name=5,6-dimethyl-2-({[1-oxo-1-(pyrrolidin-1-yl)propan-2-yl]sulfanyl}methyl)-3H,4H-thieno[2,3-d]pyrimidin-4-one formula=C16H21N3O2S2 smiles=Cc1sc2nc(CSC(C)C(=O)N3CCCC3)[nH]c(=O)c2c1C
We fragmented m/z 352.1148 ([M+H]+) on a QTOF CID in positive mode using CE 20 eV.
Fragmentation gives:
tall (above 30% of base peak):
195.059 [C9H11N2OS+],281.042 [C12H13N2O2S2+],352.115 [C16H22N3O2S2+]
medium (5-30%):
72.081 [C4H10N+],158.064 [C7H12NOS+],193.044 [C9H9N2OS+],225.016 [C9H9N2OS2+],253.047 [C11H13N2OS2+],283.038
short (below 5%):
128.108 [C7H14NO+],197.054,255.045
CCS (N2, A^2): 181.7
